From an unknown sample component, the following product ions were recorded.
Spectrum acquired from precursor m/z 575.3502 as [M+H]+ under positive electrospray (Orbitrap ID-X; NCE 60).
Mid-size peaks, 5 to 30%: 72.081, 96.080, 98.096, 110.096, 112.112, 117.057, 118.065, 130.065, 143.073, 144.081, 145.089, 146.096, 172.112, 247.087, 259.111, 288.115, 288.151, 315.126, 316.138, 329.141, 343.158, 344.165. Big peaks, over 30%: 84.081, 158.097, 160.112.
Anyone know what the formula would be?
C36H42N6O
Proposed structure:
Cc1cn(CCN2CCN(c3ccccc3-c3cc(C#N)cc(C(=O)NCCCN4CCCC4)c3)CC2)c2ccccc12
